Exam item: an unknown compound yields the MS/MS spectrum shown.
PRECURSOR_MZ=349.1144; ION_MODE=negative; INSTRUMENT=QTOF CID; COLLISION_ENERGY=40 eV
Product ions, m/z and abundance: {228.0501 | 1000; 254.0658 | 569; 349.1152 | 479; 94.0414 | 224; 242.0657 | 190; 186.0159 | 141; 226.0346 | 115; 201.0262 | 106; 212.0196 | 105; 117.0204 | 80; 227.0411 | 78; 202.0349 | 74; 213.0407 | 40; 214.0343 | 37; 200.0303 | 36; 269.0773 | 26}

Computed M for [M-H]-: 349.1144 + 1.0073 = 350.1217
10 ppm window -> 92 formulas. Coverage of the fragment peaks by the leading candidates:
C14H13F3N8 +0.4 ppm, 100%
C9H19FN10S2 -0.8 ppm, 100%
C15H18N4O6 -2.7 ppm, 100%
C11H14F4N8O -2.8 ppm, 100%
Candidates C14H13F3N8 and C15H18N4O6 share identical fragment coverage; final call C14H13F3N8 (+0.4 ppm, RDBE 11).
Product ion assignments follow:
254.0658 C10H7F3N5-, loss of C4H5N3
242.0657 C9H7F3N5-, loss of C5H5N3
228.0501 C8H5F3N5-, loss of C6H7N3
226.0346 C8H3F3N5-, loss of C6H9N3
212.0196 C7HF3N5-, loss of C7H11N3
117.0204 C5HN4-, loss of C9H11F3N4
94.0414 C4H4N3-, loss of C10H8F3N5
Rough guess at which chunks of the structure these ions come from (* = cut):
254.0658 *CCN(CC*)c1nc(C(F)(F)F)nc2[nH]cnc12
117.0204 *c1nc(*)c2nc[nH]c2n1
94.0414 *N(*)c1cccnn1
Answer: C14H13F3N8, FC(F)(F)c1nc(N2CCN(c3cccnn3)CC2)c2nc[nH]c2n1
